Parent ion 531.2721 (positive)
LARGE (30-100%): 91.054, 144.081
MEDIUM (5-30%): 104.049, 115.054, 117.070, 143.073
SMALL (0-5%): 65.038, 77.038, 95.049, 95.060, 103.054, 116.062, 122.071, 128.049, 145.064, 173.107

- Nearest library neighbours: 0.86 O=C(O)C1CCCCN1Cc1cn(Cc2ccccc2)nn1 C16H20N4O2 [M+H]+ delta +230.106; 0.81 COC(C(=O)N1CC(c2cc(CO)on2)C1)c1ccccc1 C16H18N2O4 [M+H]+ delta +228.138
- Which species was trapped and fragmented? [M+H]+
- Candidate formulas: C22H39F4N4O4P (+0.6 ppm), C21H41ClF6N4S (+0.7 ppm), C30H30N10 (-1.3 ppm), C21H45Cl2N6O3P (-3.7 ppm); 135 CHNOPSFCl formulas within 5 ppm
- What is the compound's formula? C30H30N10
- What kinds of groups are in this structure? tertiary amine; benzene ring
- Enter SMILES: c1ccc(Cn2cc(CN(Cc3cn(Cc4ccccc4)nn3)Cc3cn(Cc4ccccc4)nn3)nn2)cc1
- Which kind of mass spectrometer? Orbitrap ID-X
- CE: NCE 60%
